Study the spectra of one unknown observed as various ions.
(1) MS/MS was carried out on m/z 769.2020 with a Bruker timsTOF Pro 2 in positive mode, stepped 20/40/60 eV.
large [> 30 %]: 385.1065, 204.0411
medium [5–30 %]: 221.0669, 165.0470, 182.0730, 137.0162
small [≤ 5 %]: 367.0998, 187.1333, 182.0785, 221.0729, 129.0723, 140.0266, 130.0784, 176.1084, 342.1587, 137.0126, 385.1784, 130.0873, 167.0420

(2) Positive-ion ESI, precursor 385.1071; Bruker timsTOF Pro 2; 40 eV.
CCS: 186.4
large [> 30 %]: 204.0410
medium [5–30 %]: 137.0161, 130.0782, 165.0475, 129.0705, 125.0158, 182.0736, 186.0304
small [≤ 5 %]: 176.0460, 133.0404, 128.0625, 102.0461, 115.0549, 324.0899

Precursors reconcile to 384.0974 from 769.2020 as [2M+H]+, 384.0998 from 385.1071 as [M+H]+.
Top-ranked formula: C19H17ClN4O3. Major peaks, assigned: from the [M+H]+ precursor, 204.0410 C9H6N3O3+, 165.0475 C10H10Cl+, 137.0161 C8H6Cl+, 130.0782 C10H10+, 129.0705 C10H9+. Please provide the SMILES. Cc1cc(C(=O)NCC2(c3ccc(Cl)cc3)CC2)nc2nc(O)[nH]c(=O)c12.
